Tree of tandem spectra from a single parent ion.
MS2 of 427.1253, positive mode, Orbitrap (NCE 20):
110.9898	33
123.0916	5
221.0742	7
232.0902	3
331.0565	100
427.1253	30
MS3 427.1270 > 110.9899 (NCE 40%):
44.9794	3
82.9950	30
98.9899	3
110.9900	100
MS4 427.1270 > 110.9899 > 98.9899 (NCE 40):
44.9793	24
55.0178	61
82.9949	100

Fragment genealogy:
C21H23N4O2S2+ -(C16H20N4OS)-> C5H3OS+ -(C)-> C4H3OS+
adduct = [M+H]+
formula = C21H22N4O2S2
smiles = CCOc1cccc2sc(N(CCn3nc(C)cc3C)C(=O)c3cccs3)nc12
